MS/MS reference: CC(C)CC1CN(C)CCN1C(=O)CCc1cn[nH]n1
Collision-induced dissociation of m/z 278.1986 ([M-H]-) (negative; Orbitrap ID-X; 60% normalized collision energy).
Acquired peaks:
41.0028 100 C2HO-
41.9981 22 CNO-
68.0250 25 C2H2N3-
81.0327 15 C3H3N3-
94.0293 58 C5H4NO-
122.0355 44 C5H4N3O-
